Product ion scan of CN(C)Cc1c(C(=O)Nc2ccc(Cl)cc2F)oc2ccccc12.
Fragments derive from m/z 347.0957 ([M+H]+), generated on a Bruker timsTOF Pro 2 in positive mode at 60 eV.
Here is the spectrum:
m/z 102.0468 [33] "C8H6+" | 103.0546 [33] "C8H7+" | 128.9908 [33] "C6H3ClF+" | 135.9953 [28] "C7H3ClN+" | 156.0016 [100] "C7H4ClFN+" | 183.9968 [54] | 238.0667 [64] "C15H9FNO+"
